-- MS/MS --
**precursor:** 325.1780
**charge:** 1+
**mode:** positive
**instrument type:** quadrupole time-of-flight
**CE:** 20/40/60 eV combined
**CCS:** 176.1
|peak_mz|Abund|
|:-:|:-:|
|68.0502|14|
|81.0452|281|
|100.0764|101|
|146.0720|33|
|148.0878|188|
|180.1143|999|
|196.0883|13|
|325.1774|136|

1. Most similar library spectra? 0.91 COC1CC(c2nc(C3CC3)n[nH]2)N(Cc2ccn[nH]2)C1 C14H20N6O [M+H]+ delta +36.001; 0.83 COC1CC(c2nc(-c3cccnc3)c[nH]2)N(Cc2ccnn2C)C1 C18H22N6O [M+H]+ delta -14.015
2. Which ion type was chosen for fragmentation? [M+H]+
3. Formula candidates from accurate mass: C14H29O6P (+1.7 ppm), C17H20N6O (+2.7 ppm), C17H28N2S2 (+4.1 ppm), C9H24N8O3S (+4.7 ppm), C14H26F2N2O2S (+7.5 ppm); 35 CHNOPSFCl formulas within 10 ppm
4. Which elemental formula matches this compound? C17H20N6O
5. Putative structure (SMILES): COC1CC(c2nc(-c3cccnc3)c[nH]2)N(Cc2ccn[nH]2)C1
6. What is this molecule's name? 3-{2-[(2S,4R)-4-methoxy-1-[(1H-pyrazol-5-yl)methyl]pyrrolidin-2-yl]-1H-imidazol-4-yl}pyridine
